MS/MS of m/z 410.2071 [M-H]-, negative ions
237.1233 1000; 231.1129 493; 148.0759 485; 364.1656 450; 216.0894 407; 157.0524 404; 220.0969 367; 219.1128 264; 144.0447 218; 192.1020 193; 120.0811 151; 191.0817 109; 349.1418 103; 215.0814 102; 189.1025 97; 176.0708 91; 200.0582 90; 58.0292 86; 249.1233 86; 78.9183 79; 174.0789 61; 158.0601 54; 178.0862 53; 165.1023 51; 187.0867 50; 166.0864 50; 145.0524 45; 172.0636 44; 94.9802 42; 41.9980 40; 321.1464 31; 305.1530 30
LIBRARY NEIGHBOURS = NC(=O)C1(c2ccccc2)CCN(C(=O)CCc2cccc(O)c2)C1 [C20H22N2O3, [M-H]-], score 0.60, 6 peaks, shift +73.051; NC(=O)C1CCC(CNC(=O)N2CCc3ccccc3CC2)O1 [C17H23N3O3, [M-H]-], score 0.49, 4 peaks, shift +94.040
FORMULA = C23H29N3O4
FRAGMENTS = 364.1656 C21H22N3O3-, 237.1233 C12H17N2O3-, 231.1129 C13H15N2O2-, 220.0969 C12H14NO3-, 219.1128 C12H15N2O2-, 216.0894 C12H12N2O2-, 157.0524 C10H7NO-, 148.0759 C9H10NO-
CLASS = Organoheterocyclic compounds > Indoles and derivatives
SMILES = Cc1c(CCC(=O)NCCc2c[nH]c3ccc(OC)cc23)[nH]c(C)c1C(=O)OCC
NAME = ETHYL 5-(2-{[2-(5-METHOXY-1H-INDOL-3-YL)ETHYL]CARBAMOYL}ETHYL)-2,4-DIMETHYL-1H-PYRROLE-3-CARBOXYLATE
INSTRUMENT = Orbitrap ID-X
COLLISION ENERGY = NCE 45
